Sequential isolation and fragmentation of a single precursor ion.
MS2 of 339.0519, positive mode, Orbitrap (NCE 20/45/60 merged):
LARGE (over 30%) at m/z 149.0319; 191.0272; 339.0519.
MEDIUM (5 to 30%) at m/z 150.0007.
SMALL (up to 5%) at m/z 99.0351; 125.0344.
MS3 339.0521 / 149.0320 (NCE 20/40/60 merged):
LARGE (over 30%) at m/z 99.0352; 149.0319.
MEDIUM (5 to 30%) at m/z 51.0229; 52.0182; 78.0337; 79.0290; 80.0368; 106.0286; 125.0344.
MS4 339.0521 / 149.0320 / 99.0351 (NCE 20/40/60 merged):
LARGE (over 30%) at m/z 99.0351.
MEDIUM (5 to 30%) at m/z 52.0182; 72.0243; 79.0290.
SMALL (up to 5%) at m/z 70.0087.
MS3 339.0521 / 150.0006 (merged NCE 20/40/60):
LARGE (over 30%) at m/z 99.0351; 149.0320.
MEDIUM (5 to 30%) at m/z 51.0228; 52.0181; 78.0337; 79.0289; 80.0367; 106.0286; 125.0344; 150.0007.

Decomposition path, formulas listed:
C14H10F3N4OS+, minus C9H6N2OS gives C5H4F3N2+, minus CF2 gives C4H4FN2+
1. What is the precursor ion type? [M+H]+
2. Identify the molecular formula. C14H9F3N4OS
3. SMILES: Cc1nc2cc(NC(=O)c3nccc(C(F)(F)F)n3)ccc2s1
